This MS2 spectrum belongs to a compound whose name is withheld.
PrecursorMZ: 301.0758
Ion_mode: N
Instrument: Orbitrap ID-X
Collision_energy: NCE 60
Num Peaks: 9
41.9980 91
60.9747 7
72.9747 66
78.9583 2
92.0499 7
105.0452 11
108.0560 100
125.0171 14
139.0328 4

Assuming [M-H]-, subtracting the adduct gives 301.0758 + 1.0073 = 302.0831 Da for the neutral.
The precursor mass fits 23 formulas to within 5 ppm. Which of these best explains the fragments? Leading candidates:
C9H14F4N4OS +2.1 ppm, 99%
C14H14N4O2S -2.2 ppm, 99%
C7H17ClFN6O2P +2.5 ppm, 70%
Result: C14H14N4O2S (-2.2 ppm, RDBE 10). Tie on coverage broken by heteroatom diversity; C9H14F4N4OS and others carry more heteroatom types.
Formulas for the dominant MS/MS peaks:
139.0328 C6H7N2S-, loss of C8H6N2O2
125.0171 C5H5N2S-, loss of C9H8N2O2
105.0452 C6H5N2-, loss of C8H8N2O2S
92.0499 C6H6N-, loss of C8H7N3O2S
72.9747 C2HOS-, loss of C12H12N4O
41.9980 CNO-, loss of C13H13N3OS; cyanate
Cleaved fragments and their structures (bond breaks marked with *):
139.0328 *CSc1ccc(C)nn1
125.0171 *Sc1ccc(C)nn1
92.0499 *Nc1ccccc1
72.9747 *SCC(*)=O
Top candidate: N-{[(6-methyl-3-pyridazinyl)sulfanyl]acetyl}-N'-phenylurea, C14H14N4O2S, SMILES Cc1ccc(SCC(=O)NC(=O)Nc2ccccc2)nn1
